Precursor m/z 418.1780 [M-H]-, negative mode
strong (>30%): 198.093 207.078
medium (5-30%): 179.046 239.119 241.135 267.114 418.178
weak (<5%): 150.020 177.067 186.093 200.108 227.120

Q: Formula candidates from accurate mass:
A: C17H30F4NO4P (+1.0 ppm), C24H25N3O4 (+1.8 ppm), C27H24F3N (-1.9 ppm); 61 CHNOPSFCl formulas within 5 ppm
Q: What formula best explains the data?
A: C24H25N3O4
Q: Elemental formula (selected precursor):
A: C24H24N3O4-
Q: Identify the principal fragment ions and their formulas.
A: 267.114 C16H15N2O2-; 241.135 C15H17N2O-; 239.119 C15H15N2O-; 207.078 C10H11N2O3-; 198.093 C13H12NO-; 186.093 C12H12NO-; 179.046 C8H7N2O3-; 177.067 C9H9N2O2-
Q: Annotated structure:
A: Cc1cc(C)c2[nH]c3c(c(=O)c2c1)CN(CC(=O)Nc1ccc2c(c1)OCCO2)CC3
Q: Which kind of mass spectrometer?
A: Orbitrap ID-X
Q: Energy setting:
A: NCE 45
